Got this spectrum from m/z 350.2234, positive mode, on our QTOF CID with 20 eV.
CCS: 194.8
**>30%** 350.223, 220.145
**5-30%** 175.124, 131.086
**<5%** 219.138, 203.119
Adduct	[M+H]+
Formula	C22H27N3O
Smiles	Cc1cccc2c1CCC2NC(=O)N1CCCCCC1c1ccncc1
